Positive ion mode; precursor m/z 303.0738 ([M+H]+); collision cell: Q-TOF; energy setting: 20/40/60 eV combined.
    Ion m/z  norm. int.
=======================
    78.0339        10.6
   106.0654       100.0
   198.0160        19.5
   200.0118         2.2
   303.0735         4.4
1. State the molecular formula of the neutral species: C14H14N4S2
2. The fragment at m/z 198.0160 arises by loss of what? C7H7N
3. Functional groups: thioether, pyridine, thiophene
4. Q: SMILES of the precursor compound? c1ccnc(CCSc2nnc(-c3cccs3)n2C)c1
